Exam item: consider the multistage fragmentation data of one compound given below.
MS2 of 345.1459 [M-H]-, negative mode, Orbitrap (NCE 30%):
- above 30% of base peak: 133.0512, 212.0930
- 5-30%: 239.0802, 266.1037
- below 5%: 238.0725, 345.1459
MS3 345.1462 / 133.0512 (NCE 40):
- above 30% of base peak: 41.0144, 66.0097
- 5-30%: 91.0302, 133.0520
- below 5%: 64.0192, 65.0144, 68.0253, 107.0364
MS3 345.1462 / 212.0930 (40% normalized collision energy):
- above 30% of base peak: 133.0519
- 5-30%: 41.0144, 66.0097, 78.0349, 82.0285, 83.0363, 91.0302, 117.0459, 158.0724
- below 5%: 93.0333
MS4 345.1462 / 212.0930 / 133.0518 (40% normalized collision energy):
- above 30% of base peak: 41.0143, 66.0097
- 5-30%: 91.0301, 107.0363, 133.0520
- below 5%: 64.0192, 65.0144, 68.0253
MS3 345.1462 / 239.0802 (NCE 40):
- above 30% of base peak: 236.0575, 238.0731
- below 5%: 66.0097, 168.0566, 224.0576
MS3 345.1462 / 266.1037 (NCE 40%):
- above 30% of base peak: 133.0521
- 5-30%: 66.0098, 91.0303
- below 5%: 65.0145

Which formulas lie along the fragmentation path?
C19H17N6O-, minus C13H12N2O gives C6H5N4-
C19H17N6O-, minus C8H7NO gives C11H10N5-, minus C5H5N gives C6H5N4-
C19H17N6O-, minus C7H8N gives C12H9N5O-
C19H17N6O-, minus C5H5N gives C14H12N5O-
{"formula": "C19H18N6O", "smiles": "c1ccc(NC(=O)C2=C(C)Nc3ncnn3C2c2cccnc2)c(C)c1"}
